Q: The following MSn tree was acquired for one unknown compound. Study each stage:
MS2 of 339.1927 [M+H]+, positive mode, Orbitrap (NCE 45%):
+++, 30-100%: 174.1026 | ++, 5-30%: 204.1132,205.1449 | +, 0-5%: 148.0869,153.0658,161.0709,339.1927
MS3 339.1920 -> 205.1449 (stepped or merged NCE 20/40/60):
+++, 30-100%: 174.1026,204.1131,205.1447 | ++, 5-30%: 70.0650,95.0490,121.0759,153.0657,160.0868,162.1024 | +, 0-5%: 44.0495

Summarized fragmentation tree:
C18H23N6O+ -(C7H6N2O)-> C11H17N4+
Identify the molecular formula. C18H22N6O. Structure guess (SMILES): c12cc(N3CC(N(C)C(=O)c4cc(C5CC5)[nH]n4)C3)nnc1CCC2.
